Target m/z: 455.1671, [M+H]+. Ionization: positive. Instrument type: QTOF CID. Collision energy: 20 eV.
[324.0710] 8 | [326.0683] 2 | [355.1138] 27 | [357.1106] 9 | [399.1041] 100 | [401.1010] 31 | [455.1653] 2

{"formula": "C21H25ClF2N4O3", "neutral_losses": "C4H8 (butene) to 399.1041", "groups": "carbamate, benzene ring, piperidine, aryl fluoride, aryl chloride", "smiles": "CN(C(=O)OC(C)(C)C)C1CCCN(c2cnn(-c3ccc(F)cc3F)c(=O)c2Cl)C1"}
